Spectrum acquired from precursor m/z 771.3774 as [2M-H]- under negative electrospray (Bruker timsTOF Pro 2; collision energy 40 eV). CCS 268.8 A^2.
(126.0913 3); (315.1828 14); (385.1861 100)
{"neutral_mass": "386.1930", "formula": "C18H25F3N4O2", "precursor_ion": "C36H49F6N8O4-", "smiles": "CC(C)(C)n1cc(C#N)cc1NC(=O)N1CCC(C(C)(O)C(F)(F)F)CC1"}
